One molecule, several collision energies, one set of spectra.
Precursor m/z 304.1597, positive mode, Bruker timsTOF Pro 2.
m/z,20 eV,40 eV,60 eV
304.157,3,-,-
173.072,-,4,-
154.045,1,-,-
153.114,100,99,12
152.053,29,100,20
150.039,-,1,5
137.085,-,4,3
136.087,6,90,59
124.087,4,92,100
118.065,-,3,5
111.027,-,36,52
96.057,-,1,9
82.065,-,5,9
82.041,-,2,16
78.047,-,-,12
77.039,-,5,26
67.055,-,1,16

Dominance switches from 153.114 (C7H13N4+) to 124.087 (C6H10N3+) across the collision energy range.
Q: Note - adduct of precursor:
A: [M+H]+
Q: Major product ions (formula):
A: 153.114 C7H13N4+, 152.053 C8H10NS+, 136.087 C7H10N3+, 124.087 C6H10N3+, 111.027 C6H7S+, 82.041 C3H4N3+, 67.055 C5H7+
Q: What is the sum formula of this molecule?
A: C15H21N5S
Q: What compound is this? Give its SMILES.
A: Cc1nc2c(s1)C(NCc1nnc3n1CCCC3)CCC2
